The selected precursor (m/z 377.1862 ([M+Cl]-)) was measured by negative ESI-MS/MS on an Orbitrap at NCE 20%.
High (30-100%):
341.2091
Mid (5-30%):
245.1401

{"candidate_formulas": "C18H26N6O (0.0 ppm), C14H31FN2O6 (+0.5 ppm), C17H30N2O5 (+3.9 ppm); 13 CHNOPSFCl formulas within 5 ppm", "formula": "C18H26N6O", "fragments": "341.2091 C18H25N6O-, 245.1401 C13H17N4O-", "smiles": "Cc1cc(C)n(CCC(=O)N2CCCC(c3n[nH]c(C4CC4)n3)C2)n1", "name": "1-[3-(5-CYCLOPROPYL-4H-1,2,4-TRIAZOL-3-YL)PIPERIDIN-1-YL]-3-(3,5-DIMETHYL-1H-PYRAZOL-1-YL)PROPAN-1-ONE"}
